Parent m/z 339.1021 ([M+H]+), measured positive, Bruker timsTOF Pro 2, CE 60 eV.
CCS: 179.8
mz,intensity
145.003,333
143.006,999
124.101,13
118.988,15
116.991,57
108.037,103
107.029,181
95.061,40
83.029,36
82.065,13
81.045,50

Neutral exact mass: 338.0946. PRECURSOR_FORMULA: C15H17ClFN4O2+. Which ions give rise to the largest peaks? 143.006 C7H5ClF+, 108.037 C7H5F+, 107.029 C7H4F+. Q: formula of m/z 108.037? C7H5F+. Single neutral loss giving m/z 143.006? C8H12N4O2. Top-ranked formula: C15H16ClFN4O2. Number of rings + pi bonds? 9. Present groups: carboxylic acid; tertiary amine; benzene ring; piperidine; aryl fluoride; aryl chloride. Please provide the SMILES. c1cc(CN2CCCC(n3cc(C(=O)O)nn3)C2)cc(F)c1Cl.
